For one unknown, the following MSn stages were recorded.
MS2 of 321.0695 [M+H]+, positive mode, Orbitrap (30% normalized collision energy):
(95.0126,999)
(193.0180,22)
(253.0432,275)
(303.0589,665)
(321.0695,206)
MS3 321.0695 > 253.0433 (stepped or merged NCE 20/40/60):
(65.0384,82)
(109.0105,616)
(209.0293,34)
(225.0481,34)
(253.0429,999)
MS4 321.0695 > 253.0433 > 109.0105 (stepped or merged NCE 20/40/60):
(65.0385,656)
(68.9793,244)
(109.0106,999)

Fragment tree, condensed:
C18H13N2O2S+ -(C4H4O)-> C14H9N2OS+
Q: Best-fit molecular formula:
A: C18H12N2O2S
Q: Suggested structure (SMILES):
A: O=C(Nc1ccccc1-c1nc2ccccc2s1)c1ccco1
